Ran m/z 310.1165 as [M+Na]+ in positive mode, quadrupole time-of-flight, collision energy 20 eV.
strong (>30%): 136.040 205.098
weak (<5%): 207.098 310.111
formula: C15H17N3O3
fragments: 205.098 C11H13N2O2+; 136.040 C7H6NO2+
rdbe: 9
smiles: Cc1cc(CN(Cc2ccccc2[N+](=O)[O-])C2CC2)no1
